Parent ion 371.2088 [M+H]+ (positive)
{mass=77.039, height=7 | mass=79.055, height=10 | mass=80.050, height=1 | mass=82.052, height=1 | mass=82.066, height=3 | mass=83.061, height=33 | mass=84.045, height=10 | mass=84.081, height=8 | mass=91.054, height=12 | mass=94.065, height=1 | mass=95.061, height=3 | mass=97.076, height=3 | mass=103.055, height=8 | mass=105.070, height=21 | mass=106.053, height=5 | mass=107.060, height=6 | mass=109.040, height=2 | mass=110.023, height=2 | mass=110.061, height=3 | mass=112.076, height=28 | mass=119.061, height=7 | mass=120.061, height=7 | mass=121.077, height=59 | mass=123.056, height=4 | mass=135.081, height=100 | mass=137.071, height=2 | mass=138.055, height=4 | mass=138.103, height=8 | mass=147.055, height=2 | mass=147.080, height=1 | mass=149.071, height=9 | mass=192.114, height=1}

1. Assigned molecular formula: C20H26N4O3
2. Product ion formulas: 135.081 C9H11O+, 121.077 C7H9N2+, 112.076 C6H10NO+, 105.070 C8H9+, 83.061 C4H7N2+
3. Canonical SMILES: CCN1C(=O)CC(C(=O)NCc2cc(C)cc(OC)c2)C1c1nccn1C
4. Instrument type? Bruker timsTOF Pro 2
5. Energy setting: 60 eV
6. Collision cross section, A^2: 196.4
